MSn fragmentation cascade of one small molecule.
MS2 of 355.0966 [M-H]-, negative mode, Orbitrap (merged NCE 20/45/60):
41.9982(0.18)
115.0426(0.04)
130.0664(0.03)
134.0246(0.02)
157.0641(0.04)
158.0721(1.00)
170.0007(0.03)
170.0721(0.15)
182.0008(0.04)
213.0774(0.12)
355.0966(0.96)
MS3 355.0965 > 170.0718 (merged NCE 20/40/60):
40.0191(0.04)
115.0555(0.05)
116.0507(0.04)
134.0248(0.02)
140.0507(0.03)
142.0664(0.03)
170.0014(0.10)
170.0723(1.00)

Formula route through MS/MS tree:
C18H16ClN4O2- -(C8H8ClNO2)-> C10H8N3-
{"formula": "C18H17ClN4O2", "smiles": "Clc1cc(OC)cc(C(=O)NCCc2nc(-c3ccccc3)n[nH]2)c1"}
